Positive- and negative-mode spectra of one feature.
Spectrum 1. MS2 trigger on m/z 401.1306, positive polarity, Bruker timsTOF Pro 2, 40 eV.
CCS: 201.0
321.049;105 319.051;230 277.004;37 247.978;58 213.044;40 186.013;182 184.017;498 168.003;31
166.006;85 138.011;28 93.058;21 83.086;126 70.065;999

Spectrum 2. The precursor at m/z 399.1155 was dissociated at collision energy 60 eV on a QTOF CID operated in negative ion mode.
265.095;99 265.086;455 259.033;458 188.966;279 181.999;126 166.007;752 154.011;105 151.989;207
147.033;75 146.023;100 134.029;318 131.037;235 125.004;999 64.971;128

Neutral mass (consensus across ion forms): 400.1233 from 401.1306 as [M+H]+; 400.1228 from 399.1155 as [M-H]-
1. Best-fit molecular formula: C18H25ClN2O4S
2. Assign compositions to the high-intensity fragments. from the [M+H]+ precursor, 319.051 C12H16ClN2O4S+, 184.017 C8H7ClNO2+, 166.006 C8H5ClNO+, 83.086 C6H11+, 70.065 C4H8N+
3. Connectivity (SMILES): O=C(COC1CCCCC1)Nc1ccc(Cl)c(S(=O)(=O)N2CCCC2)c1
4. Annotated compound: N-[4-chloro-3-(pyrrolidine-1-sulfonyl)phenyl]-2-(cyclohexyloxy)acetamide
